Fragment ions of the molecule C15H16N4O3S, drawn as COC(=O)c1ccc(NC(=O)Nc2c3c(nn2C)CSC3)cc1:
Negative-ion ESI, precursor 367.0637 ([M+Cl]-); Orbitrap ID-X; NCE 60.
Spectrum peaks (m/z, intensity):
# Ion m/z | relative abundance | annotation
91.0421 | 0.08 | C6H5N-
135.0318 | 0.50 | C5H3N4O-
150.0553 | 1.00 | 
154.0437 | 0.13 | C6H8N3S-
